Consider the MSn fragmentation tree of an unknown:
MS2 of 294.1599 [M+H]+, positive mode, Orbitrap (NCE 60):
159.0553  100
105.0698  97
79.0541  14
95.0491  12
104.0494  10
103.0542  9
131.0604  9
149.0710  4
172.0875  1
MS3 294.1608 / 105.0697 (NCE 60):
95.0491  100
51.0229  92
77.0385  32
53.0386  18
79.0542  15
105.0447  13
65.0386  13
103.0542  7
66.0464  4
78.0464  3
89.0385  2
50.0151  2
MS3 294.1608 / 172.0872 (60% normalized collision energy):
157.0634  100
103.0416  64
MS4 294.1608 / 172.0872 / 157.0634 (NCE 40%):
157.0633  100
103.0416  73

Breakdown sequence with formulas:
C18H20N3O+, minus C10H11N3O gives C8H9+
C18H20N3O+, minus C8H10O gives C10H10N3+, minus CH3 gives C9H7N3+
formula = C18H19N3O
smiles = c1cc(C)cc2c(C(=O)N(C)Cc3cccc(C)c3)cnn12
